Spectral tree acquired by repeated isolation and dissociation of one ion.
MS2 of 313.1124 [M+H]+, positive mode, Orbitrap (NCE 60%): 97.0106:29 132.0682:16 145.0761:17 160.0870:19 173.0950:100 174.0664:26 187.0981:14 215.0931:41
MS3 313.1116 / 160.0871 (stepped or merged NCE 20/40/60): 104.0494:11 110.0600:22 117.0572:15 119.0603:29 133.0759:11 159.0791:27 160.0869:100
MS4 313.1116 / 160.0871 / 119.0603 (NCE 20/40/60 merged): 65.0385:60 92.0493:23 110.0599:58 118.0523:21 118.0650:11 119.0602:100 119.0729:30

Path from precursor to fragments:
C16H17N4OS+, minus C7H7NOS gives C9H10N3+, minus C2H3N gives C7H7N2+
{"formula": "C16H16N4OS", "smiles": "Cn1cc(-c2cc(CNC(=O)Cc3cccs3)ccn2)cn1"}
